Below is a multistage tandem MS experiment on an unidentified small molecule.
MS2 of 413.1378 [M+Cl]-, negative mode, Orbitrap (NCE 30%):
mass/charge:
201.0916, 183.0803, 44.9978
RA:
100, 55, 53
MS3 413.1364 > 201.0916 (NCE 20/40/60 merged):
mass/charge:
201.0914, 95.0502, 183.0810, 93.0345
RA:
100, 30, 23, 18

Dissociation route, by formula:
C20H26ClO7- -(C7H13ClO5)-> C13H13O2-
Provide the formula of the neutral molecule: C20H26O7
What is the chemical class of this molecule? Prenol lipids / Terpene lactones
Structure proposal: C=C1C(=O)OC2C=C(CO)CCC=C(C=O)C(O)C(OC(=O)C(C)CC)C12
